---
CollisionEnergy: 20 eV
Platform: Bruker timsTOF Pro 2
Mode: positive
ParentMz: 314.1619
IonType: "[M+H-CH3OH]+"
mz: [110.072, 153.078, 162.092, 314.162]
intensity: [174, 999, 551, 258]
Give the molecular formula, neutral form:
C17H23N5O3
SMILES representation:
O(C)c1cc(OC)cc(N2CCC(N(C)Cc3cn(C)nn3)C2=O)c1
